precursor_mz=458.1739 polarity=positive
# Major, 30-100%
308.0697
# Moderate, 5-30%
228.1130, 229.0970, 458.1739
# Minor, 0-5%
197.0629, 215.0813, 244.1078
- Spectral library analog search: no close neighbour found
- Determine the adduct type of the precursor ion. [M+H]+
- Best-fit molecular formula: C23H27N3O5S
- Annotate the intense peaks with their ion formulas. 308.0697 C13H14N3O4S+; 229.0970 C13H13N2O2+; 228.1130 C13H14N3O+
- Which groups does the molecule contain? methoxy, sulfonamide, benzene ring
- Proposed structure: COc1ccc(-c2ccc(=O)n(CCNS(=O)(=O)c3cc(C)c(OC)c(C)c3C)n2)cc1
- Which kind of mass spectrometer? Orbitrap ID-X
- Which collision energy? NCE 20%
